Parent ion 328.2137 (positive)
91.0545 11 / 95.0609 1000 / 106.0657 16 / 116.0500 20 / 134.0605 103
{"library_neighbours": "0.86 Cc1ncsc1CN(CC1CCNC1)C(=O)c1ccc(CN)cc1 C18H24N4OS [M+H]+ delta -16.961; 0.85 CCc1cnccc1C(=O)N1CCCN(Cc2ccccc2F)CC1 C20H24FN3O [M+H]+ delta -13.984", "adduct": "[M+H]+", "formula": "C18H25N5O", "fragments": "134.0605 C8H8NO+, 95.0609 C5H7N2+", "smiles": "CNc1ccccc1C(=O)N1CCCN(Cc2cnn(C)c2)CC1", "name": "N-methyl-2-{4-[(1-methyl-1H-pyrazol-4-yl)methyl]-1,4-diazepane-1-carbonyl}aniline", "instrument": "Bruker timsTOF Pro 2", "collision_energy": "40 eV", "ccs": "176.7"}
